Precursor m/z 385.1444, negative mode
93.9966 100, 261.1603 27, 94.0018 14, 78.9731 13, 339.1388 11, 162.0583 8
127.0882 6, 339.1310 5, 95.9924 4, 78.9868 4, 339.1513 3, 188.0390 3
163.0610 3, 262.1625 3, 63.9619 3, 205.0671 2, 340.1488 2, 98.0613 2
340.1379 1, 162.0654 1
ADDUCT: [M+HCOO]-
CANDIDATE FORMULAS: C16H24N2O4S (+1.5 ppm), C11H19F3N6O3 (-2.6 ppm), C19H23F3S (-3.1 ppm); 58 CHNOPSFCl formulas within 10 ppm
FORMULA: C16H24N2O4S
NEUTRAL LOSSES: CH2O2 (formic acid from the adduct) to 339.1388
SMILES: COCc1ccccc1CNC(=O)C1CCN(S(C)(=O)=O)CC1
INSTRUMENT: Bruker timsTOF Pro 2
COLLISION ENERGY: 40 eV
CCS: 191.5
